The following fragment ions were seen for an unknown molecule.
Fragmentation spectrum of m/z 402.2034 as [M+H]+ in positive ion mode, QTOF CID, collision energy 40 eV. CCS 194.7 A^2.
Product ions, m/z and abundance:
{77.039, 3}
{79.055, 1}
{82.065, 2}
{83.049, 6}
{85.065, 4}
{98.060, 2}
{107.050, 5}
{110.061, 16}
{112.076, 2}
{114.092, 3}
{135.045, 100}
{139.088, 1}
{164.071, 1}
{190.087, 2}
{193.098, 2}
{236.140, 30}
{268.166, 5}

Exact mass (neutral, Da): 401.1951
Which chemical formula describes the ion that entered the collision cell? C21H28N3O5+
Assign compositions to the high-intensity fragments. 236.140 C12H18N3O2+; 135.045 C8H7O2+; 110.061 C6H8NO+; 107.050 C7H7O+; 83.049 C5H7O+
Give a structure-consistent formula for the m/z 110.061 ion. C6H8NO+
What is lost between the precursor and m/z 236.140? C9H10O3
Notable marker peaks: 77.039 = phenyl
Elemental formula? C21H27N3O5
Hydrogen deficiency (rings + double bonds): 10
Groups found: amide; phenol; methoxy; benzene ring; piperidine
2D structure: COC1(c2nc(C3CCOCC3)no2)CCN(C(=O)c2cc(C)ccc2O)CC1
Name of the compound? 2-{4-methoxy-4-[3-(oxan-4-yl)-1,2,4-oxadiazol-5-yl]piperidine-1-carbonyl}-4-methylphenol
